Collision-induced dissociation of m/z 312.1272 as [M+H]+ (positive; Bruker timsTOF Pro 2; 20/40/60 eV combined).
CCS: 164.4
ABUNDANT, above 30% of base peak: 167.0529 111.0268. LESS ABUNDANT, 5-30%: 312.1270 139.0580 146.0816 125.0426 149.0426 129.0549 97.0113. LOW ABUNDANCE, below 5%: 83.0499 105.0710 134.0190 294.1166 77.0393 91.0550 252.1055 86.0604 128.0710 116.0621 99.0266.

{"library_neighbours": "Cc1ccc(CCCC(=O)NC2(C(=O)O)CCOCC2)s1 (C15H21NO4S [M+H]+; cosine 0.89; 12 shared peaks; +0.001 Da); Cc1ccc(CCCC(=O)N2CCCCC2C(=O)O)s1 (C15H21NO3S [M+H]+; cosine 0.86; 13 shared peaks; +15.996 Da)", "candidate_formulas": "C15H21NO4S (+2.6 ppm), C16H14FN5O (+5.4 ppm), C11H21NO9 (-5.5 ppm), C12H19F2NO6 (+6.0 ppm); 35 CHNOPSFCl formulas within 10 ppm", "formula": "C15H21NO4S", "smiles": "Cc1ccc(CCCC(=O)NC2(CC(=O)O)CCOC2)s1"}
